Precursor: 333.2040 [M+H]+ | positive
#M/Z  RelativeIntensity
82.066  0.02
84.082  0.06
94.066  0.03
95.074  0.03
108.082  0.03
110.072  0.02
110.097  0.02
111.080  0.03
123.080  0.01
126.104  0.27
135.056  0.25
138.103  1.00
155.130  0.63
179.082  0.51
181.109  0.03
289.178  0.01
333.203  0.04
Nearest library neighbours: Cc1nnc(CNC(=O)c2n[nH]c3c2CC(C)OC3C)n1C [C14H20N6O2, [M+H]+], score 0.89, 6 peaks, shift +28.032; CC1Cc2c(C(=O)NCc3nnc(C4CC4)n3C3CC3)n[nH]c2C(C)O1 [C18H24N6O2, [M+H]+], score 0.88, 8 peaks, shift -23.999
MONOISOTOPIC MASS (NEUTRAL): 332.1961
Empirical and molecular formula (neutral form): C16H24N6O2
Which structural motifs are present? amide, pyrazole
Canonical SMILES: CC1Cc2c(C(=O)NCc3nnc(C(C)C)n3C)n[nH]c2C(C)O1
Instrument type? Bruker timsTOF Pro 2
Energy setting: 40 eV
CCS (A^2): 188.9
